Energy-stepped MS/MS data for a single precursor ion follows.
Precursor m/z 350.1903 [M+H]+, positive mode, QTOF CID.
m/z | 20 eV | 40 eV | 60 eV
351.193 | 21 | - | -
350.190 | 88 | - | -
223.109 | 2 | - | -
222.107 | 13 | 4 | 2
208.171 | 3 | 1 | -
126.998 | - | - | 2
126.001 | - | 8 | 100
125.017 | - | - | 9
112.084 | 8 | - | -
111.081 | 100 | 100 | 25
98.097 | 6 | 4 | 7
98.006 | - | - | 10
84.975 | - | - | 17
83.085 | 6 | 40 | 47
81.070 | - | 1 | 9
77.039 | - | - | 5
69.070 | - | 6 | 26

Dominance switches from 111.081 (C7H11O+) to 126.001 (C5H4NOS+) across the collision energy range.
formula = C18H27N3O2S
smiles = C1CCN(C(=O)C2(C(C)C)CC2)CC(NC(=O)c2csnc2C)C1
